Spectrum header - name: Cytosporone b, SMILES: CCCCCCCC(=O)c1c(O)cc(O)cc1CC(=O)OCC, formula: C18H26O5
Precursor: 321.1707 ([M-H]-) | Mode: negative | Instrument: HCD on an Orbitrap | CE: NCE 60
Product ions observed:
30-100%:
105.0343 [C7H5O-], 149.0241 [C8H5O3-], 123.0448 [C7H7O2-], 81.0342 [C5H5O-], 190.0267 [C10H6O4-], 195.0658 [C10H11O4-], 65.0029, 122.0370 [C7H6O2-]
